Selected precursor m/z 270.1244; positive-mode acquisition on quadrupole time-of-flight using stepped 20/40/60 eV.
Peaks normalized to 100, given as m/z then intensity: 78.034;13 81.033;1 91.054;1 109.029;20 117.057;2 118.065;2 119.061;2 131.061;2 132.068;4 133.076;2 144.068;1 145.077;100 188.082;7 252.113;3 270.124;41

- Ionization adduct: [M+H]+
- Suggest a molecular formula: C15H15N3O2
- Library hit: N-(2-{imidazo[1,2-a]pyridin-2-yl}ethyl)-3-methylfuran-2-carboxamide
- Enter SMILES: Cc1ccoc1C(=O)NCCc1cn2ccccc2n1
